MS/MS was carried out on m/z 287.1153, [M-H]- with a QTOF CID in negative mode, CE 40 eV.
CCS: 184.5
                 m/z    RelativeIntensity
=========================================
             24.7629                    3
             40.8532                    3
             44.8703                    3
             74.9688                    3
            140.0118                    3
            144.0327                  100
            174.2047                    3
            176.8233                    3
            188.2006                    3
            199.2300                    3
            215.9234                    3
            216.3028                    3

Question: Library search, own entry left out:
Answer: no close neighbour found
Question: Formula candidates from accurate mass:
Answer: C13H24Cl2F2 (+0.9 ppm), C14H16N4O3 (+1.2 ppm), C13H21ClN2O3 (-5.2 ppm); 29 CHNOPSFCl formulas within 10 ppm
Question: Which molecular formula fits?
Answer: C14H16N4O3
Question: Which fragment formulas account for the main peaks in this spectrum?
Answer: 144.0327 C8H4N2O-
Question: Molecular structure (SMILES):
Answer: CC(=O)NCCNC(=O)c1ccc(-c2nc(C)no2)cc1
Question: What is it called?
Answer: N-(2-{[4-(3-methyl-1,2,4-oxadiazol-5-yl)phenyl]formamido}ethyl)acetamide
